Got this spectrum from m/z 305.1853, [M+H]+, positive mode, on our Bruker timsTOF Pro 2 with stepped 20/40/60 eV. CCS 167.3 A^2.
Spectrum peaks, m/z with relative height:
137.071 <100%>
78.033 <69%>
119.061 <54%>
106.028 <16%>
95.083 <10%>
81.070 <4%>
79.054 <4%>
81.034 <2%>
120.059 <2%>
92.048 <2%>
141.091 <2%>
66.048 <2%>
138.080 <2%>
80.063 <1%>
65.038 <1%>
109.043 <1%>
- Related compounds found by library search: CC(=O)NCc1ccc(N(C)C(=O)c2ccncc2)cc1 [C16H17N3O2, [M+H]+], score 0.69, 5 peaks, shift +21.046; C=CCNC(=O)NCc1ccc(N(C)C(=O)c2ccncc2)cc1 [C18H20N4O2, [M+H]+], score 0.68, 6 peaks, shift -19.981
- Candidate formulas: C15H26F2N2S (-1.5 ppm), C17H24N2O3 (-2.2 ppm), C10H21FN8O2 (+2.9 ppm), C18H22F2N2 (+9.6 ppm); 15 CHNOPSFCl formulas within 10 ppm
- Write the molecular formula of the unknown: C17H24N2O3
- Assign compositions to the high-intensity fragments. 137.071 C7H9N2O+, 119.061 C7H7N2+, 106.028 C6H4NO+, 81.070 C6H9+, 79.054 C6H7+, 78.033 C5H4N+
- Elucidated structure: c1ccnc(C(=O)N(C)C2(CC(=O)OCC)CCCCC2)c1
